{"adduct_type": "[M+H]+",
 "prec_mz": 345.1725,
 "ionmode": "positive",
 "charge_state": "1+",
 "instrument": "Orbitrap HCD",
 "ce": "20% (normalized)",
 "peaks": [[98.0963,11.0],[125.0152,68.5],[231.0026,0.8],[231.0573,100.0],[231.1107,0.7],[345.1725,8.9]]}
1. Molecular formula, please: C20H25ClN2O
2. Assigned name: 1-{4-[(2-chlorobenzyl)oxy]phenyl}-N-(piperidin-4-ylmethyl)methanamine
3. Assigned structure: Clc1ccccc1COc1ccc(CNCC2CCNCC2)cc1
